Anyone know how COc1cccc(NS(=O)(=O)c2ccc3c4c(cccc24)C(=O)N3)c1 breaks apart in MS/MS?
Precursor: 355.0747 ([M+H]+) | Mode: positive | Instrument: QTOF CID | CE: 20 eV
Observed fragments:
intense: m/z 355.075 [C18H15N2O4S+],232.007 [C11H6NO3S+],123.068 [C7H9NO+],291.114
moderate: m/z 169.053,168.045 [C11H6NO+],184.042,107.037 [C6H5NO+]
Collision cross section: 271.9
